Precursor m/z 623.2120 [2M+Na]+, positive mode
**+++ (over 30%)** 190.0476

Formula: C16H16N2O4
Name: 2-[N-phenyl-1-(4,5,6,7-tetrahydro-1,2-benzoxazol-3-yl)formamido]acetic acid
Smiles: O=C(O)CN(C(=O)c1noc2c1CCCC2)c1ccccc1
Instrument: Bruker timsTOF Pro 2
Collision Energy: 60 eV
Ccs: 244.0
